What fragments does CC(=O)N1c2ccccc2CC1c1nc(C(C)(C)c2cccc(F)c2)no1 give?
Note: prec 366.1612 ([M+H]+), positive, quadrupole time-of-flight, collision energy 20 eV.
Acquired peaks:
109.046 99
118.066 999
137.077 968
160.077 717
162.072 98
179.099 228
188.073 264
207.095 28
324.151 40
366.162 349
CCS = 182.9
